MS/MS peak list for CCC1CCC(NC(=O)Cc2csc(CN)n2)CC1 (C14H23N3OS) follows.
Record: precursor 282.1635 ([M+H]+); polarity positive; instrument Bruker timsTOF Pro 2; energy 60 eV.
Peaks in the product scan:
{"mzs": [67.0547, 68.9795, 69.0701, 70.9951, 72.0032, 81.0695, 82.9950, 98.0063, 109.1012, 110.0065, 112.0221, 138.0015], "intensities": [35, 34, 41, 83, 8, 15, 13, 72, 8, 100, 36, 47], "assignment": ["C5H7+", "C3HS+", "C5H9+", "", "", "C6H9+", "C4H3S+", "C4H4NS+", "C8H13+", "C5H4NS+", "C5H6NS+", "C6H4NOS+"]}
Ion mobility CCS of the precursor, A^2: 174.5
